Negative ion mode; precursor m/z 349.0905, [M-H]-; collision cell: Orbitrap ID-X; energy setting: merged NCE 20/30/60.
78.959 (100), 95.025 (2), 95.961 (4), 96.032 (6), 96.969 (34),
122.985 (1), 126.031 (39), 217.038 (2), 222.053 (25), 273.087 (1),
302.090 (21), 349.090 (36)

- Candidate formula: C11H19N4O7P
- Formula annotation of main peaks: 302.090 C11H17N3O5P-, 222.053 C7H13NO5P-, 126.031 C4H4N3O2-, 96.969 H2O4P-, 78.959 O3P-
- Structural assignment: Cc1ncc([N+](=O)[O-])n1CC(CN1CCOCC1)OP(=O)(O)O
- Proper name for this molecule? Dextrorotation nimorazole phosphate ester
